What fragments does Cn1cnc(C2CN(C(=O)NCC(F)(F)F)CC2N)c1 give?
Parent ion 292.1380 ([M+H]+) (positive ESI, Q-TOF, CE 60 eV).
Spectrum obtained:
- m=83.0610 h=0.24
- m=93.0472 h=0.10
- m=109.0768 h=1.00
- m=109.0825 h=0.16
- m=110.0862 h=0.15
- m=121.0770 h=0.54
- m=123.0924 h=0.16
- m=150.1033 h=0.36
